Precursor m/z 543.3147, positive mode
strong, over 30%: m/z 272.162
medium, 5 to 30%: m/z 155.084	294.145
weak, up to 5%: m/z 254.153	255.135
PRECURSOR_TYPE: [2M+H]+. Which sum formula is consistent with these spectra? C12H21N3O4. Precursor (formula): C24H43N6O8+. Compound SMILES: CC(C)N(CC(=O)O)C(=O)C1CCCN(C(N)=O)C1. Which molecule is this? 2-[1-(1-carbamoylpiperidin-3-yl)-N-(propan-2-yl)formamido]acetic acid. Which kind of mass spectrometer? Bruker timsTOF Pro 2. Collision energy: 20 eV. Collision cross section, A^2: 283.8.
